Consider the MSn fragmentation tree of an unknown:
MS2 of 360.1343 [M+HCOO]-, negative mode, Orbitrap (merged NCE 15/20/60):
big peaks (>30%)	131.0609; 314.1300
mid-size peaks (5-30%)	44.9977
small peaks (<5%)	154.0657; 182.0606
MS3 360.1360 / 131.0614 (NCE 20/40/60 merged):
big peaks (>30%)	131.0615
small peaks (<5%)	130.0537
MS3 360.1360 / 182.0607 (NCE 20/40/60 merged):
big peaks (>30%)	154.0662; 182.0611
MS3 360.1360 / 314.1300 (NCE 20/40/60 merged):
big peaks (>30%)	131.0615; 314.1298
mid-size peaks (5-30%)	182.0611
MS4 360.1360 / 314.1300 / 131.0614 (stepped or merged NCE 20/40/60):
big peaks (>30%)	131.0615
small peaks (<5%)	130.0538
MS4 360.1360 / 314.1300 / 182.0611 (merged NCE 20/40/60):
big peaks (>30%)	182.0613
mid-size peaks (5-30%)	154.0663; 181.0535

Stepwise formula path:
C21H18N3O3-, minus C13H11NO3 gives C8H7N2-
C21H18N3O3-, minus C9H10N2O2 gives C12H8NO-
C21H18N3O3-, minus CH2O2 gives C20H16N3O-, minus C12H9NO gives C8H7N2-
C21H18N3O3-, minus CH2O2 gives C20H16N3O-, minus C8H8N2 gives C12H8NO-
Which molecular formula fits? C20H17N3O. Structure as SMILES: O=C(CCc1ccc2ccccc2n1)Nc1cccc2cc[nH]c12. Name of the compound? N-(1H-indol-7-yl)-3-(quinolin-2-yl)propanamide.
